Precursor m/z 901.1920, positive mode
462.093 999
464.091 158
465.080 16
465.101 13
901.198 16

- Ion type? [2M+Na]+
- Mass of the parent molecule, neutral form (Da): 439.1024
- What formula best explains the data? C22H21N3O3S2
- Unsaturation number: 14
- Instrument: Bruker timsTOF Pro 2
- CE: 20 eV
- CCS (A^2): 284.0
